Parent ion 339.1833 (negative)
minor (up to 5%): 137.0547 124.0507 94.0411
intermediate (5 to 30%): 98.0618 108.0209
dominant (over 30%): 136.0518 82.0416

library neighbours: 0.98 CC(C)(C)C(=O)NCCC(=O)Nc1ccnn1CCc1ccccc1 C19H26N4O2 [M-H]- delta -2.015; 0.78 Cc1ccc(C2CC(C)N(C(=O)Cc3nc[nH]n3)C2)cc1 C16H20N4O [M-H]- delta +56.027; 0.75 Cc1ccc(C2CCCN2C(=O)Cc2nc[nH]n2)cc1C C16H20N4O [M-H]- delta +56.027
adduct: [M-H]-
neutral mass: 340.1899
formula: C19H24N4O2
fragments: 136.0518 C6H6N3O-; 124.0507 C5H6N3O-; 108.0209 C4H2N3O-; 98.0618 C5H8NO-; 82.0416 C3H4N3-
smiles: CC1CC1C(=O)NCCC(=O)Nc1ccnn1CCc1ccccc1
instrument: Bruker timsTOF Pro 2
collision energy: 40 eV
ccs: 189.4
